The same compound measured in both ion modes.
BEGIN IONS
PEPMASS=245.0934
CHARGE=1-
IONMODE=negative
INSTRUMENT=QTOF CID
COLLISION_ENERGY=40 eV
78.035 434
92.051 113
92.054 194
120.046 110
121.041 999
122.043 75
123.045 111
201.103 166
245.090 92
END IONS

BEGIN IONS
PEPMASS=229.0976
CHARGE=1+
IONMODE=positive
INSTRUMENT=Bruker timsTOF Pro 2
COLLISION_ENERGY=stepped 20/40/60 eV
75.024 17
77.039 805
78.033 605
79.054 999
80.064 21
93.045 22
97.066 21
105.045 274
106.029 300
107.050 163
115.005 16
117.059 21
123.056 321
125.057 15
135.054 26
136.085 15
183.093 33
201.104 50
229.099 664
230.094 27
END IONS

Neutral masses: 246.1007 from 245.0934 as [M-H]-, 246.1009 from 229.0976 as [M+H-H2O]+.
Formula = C13H14N2O3
Fragments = from the [M-H]- precursor, 201.103 C12H13N2O-, 123.045 C7H7O2-, 121.041 C6H5N2O-, 92.051 C6H6N-, 78.035 C5H4N-
Smiles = O=C(NC1CC(C(=O)O)C2CC12)c1ccccn1
